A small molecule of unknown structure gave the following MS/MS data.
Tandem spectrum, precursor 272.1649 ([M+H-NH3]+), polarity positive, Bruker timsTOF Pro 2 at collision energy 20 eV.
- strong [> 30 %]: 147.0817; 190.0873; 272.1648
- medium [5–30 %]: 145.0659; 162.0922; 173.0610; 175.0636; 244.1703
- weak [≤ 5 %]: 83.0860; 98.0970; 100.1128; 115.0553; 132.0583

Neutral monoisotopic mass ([M+H-NH3]+): 272.1649 + 16.0193 = 288.1842 Da
Exam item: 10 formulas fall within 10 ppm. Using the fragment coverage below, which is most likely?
C17H24N2O2 +1.4 ppm, 100%
C7H22F2N8O2 +2.8 ppm, 94%
C12H25ClN6 +4.3 ppm, 92%
Formula C17H24N2O2 matches the most product ion signal (+1.4 ppm, 7 rings plus double bonds).
Consistent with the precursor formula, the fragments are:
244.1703 C16H22NO+, loss of carbon monoxide (CO)
190.0873 C11H12NO2+, loss of C6H10
175.0636 C10H9NO2+, loss of C7H13
173.0610 C11H9O2+, loss of C6H13N
162.0922 C10H12NO+, loss of C7H10O
147.0817 C10H11O+, loss of C7H11NO
145.0659 C10H9O+, loss of C7H13NO
83.0860 C6H11+, loss of C11H11NO2
In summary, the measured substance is COc1cccc2c1CCC2(N)C(=O)NC1CC(C)(C)C1, of composition C17H24N2O2.
